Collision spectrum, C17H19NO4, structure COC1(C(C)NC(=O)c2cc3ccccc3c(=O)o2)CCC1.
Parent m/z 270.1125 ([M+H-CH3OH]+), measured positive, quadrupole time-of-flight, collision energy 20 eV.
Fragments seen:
HIGH | 81.070 [C6H9+] 145.029 [C9H5O2+] 190.050 [C10H8NO3+] 270.113 [C16H16NO3+]
MID | 79.054 [C6H7+] 173.024 [C10H5O3+]
LOW | 117.033 [C8H5O+]
CCS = 163.8
